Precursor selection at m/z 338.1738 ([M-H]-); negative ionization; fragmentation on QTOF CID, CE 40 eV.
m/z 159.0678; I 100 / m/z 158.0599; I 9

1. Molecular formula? C17H21N7O
2. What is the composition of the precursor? C17H20N7O-
3. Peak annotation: 159.0678 C8H7N4-
4. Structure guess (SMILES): Cc1nn(C)c(C)c1C(C)NC(=O)Nc1ccc(-n2cccn2)nc1
5. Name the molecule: 1-[6-(1H-pyrazol-1-yl)pyridin-3-yl]-3-[1-(1,3,5-trimethyl-1H-pyrazol-4-yl)ethyl]urea
